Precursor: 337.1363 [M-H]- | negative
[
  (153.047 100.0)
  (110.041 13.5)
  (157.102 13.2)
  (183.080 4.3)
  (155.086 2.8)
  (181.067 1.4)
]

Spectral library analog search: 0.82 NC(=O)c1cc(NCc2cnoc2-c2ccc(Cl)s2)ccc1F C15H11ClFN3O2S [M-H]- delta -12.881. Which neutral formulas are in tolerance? C20H19FN2O2 (+1.5 ppm), C16H28Cl2O3 (+6.0 ppm), C13H24FN2O5P (+8.5 ppm); 53 CHNOPSFCl formulas within 10 ppm. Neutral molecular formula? C20H19FN2O2. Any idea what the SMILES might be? NC(=O)c1cc(NC(=O)C2CC23CCCc2ccccc23)ccc1F. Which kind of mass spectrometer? Bruker timsTOF Pro 2. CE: 40 eV. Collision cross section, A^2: 185.9.
